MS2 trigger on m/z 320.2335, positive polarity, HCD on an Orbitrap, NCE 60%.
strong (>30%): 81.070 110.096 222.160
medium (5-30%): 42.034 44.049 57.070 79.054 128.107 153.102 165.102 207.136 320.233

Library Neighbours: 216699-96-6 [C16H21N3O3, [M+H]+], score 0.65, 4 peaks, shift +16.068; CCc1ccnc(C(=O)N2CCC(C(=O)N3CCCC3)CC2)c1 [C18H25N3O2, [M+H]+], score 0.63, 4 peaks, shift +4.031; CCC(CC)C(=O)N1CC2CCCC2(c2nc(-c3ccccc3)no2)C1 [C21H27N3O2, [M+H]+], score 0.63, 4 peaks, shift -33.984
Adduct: [M+H]+
Candidate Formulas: C18H29N3O2 (+0.8 ppm), C11H29N9S (-1.4 ppm), C15H30FN3O3 (-2.8 ppm), C16H34NO3P (-4.4 ppm); 6 CHNOPSFCl formulas within 5 ppm
Formula: C18H29N3O2
Diagnostic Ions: 57.070 = butyl cation
Smiles: n1(CC2CN(C3CCCCC3O)C2)nc(C(C)(C)C)ccc1=O
